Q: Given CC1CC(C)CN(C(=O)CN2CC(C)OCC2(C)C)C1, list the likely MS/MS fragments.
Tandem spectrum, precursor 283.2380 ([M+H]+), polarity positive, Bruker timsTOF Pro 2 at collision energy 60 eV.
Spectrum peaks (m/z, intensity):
[70.0655, 100], [114.1287, 73], [72.0814, 30], [142.1234, 23], [112.1129, 17], [126.1300, 13], [97.1020, 10], [96.0815, 10]
